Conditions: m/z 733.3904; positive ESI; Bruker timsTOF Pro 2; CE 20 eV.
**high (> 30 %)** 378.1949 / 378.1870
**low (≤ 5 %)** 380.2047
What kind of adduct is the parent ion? [2M+Na]+. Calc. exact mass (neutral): 355.2008. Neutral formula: C19H25N5O2. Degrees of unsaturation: 10.
